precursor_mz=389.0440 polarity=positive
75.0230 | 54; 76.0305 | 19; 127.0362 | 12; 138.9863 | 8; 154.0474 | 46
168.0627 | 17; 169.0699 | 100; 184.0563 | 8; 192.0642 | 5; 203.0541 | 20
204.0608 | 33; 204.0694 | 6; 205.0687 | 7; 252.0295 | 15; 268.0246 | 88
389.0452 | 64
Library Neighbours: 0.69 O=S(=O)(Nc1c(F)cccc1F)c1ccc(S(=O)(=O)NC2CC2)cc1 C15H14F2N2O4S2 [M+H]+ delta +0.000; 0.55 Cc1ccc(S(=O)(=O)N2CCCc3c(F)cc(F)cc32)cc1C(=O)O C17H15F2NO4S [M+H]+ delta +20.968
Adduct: [M+H]+
Neutral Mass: 388.0363
Formula: C15H14F2N2O4S2
Precursor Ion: C15H15F2N2O4S2+
Groups: aniline nitrogen; sulfonamide; benzene ring; aryl fluoride
Name: N1-cyclopropyl-N4-(3,5-difluorophenyl)benzene-1,4-disulfonamide
Smiles: O=S(=O)(Nc1cc(F)cc(F)c1)c1ccc(S(=O)(=O)NC2CC2)cc1
Instrument: Bruker timsTOF Pro 2
Collision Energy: stepped 20/40/60 eV
Ccs: 187.6
